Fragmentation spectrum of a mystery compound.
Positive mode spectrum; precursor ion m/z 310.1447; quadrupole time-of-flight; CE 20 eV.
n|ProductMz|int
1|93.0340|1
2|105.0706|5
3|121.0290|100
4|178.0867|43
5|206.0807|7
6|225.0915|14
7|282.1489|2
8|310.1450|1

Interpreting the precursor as [M+H-NH3]+ gives M = 310.1447 + 16.0193, i.e. 326.1640 Da.
A 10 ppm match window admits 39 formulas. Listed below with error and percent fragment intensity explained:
C12H22N8OS +0.7 ppm, 100%
C19H22N2O3 +2.9 ppm, 100%
C14H23ClN6O +5.5 ppm, 100%
Coverage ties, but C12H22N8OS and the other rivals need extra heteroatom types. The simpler C19H22N2O3 is right (+2.9 ppm; RDBE 10).
Observed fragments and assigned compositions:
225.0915 C15H13O2+, loss of C4H7NO
206.0807 C11H12NO3+, loss of C8H8
178.0867 C10H12NO2+, loss of C9H8O
121.0290 C7H5O2+, loss of C12H15NO
105.0706 C8H9+, loss of C11H11NO3
Assigned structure c1(C(C)Oc2ccc(C(=O)NC(C)(C)C(N)=O)cc2)ccccc1; molecular formula C19H22N2O3.
